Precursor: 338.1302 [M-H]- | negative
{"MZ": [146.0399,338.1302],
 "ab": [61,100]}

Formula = C19H18FN3O2
Smiles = O=C(NCc1ccco1)C1CCCN1c1ccnc2c(F)cccc12
Instrument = Orbitrap ID-X
Collision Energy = stepped or merged NCE 20/30/60
